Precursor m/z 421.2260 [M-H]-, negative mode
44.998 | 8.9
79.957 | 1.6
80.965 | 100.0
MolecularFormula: C20H38O7S. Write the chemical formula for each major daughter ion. 80.965 HO3S-; 44.998 CHO2-. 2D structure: O=S(=O)(O)C(CC(=O)OCC(CC)CCCC)C(=O)OCC(CC)CCCC. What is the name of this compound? Docusate. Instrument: Orbitrap ID-X. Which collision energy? NCE 60.
